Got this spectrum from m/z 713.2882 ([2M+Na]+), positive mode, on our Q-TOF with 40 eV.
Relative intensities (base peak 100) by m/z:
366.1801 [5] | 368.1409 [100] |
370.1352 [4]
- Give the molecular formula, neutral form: C18H23N3O2S
